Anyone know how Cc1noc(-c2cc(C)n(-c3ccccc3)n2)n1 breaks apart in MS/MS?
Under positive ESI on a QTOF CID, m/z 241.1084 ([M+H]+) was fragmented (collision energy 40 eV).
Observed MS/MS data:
strong (>30%): 142.054 185.072
medium (5-30%): 89.040 103.055 115.043 116.051 130.066 155.061 156.069 157.076 184.088
weak (<5%): 77.040 104.052 118.066
